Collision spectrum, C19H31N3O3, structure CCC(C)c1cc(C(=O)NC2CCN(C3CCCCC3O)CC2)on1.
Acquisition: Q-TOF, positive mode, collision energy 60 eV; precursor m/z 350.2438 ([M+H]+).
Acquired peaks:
- high (> 30 %): 79.055 [C6H7+]	81.071 [C6H9+]	84.081 [C5H10N+]	124.076 [C7H10NO+]
- mid (5–30 %): 77.039 [C6H5+]	82.065 [C5H8N+]	93.071 [C7H9+]	96.081 [C6H10N+]	110.097 [C7H12N+]	112.112 [C7H14N+]	113.035 [C4H5N2O2+]	122.097 [C8H12N+]	123.092 [C7H11N2+]	139.087 [C7H11N2O+]	152.071 [C8H10NO2+]	164.144 [C11H18N+]	165.067 [C8H9N2O2+]	181.170 [C11H21N2+]	182.155 [C11H20NO+]	207.151 [C12H19N2O+]
Ion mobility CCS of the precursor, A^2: 194.0
